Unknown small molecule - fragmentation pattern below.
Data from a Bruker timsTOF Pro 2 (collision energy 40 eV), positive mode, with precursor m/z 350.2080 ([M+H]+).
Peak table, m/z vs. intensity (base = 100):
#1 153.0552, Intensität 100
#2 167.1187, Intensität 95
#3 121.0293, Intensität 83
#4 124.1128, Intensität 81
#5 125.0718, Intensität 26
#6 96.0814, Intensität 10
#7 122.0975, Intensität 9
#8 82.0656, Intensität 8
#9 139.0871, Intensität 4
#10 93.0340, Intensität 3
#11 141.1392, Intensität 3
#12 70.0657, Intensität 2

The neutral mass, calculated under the [M+H]+ assumption, is 350.2080 - 1.0073 = 349.2007 Da.
Taking C18H27N3O4 from the 29 candidates at 10 ppm (+1.6 ppm error, RDBE 7).
Interpretation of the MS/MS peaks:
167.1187 C9H15N2O+, loss of C9H13NO3
153.0552 C8H9O3+, loss of C10H19N3O
139.0871 C7H11N2O+, loss of C11H17NO3
125.0718 C6H9N2O+, loss of C12H19NO3
124.1128 C8H14N+, loss of C10H14N2O4
122.0975 C8H12N+, loss of C10H16N2O4
121.0293 C7H5O2+, loss of C11H23N3O2
96.0814 C6H10N+, loss of C12H18N2O4
82.0656 C5H8N+, loss of C13H20N2O4
These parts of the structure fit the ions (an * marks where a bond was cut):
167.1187 *C(=O)NC1CCN(CC=C)CC1
153.0552 *Cc1cc(C(=O)OC)c(C)o1
139.0871 *CN1CCC(NC(*)=O)CC1
125.0718 *C(=O)NC1CCN(*)CC1
It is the C18H27N3O4 compound drawn as C=CCN1CCC(NC(=O)N(C)Cc2cc(C(=O)OC)c(C)o2)CC1.
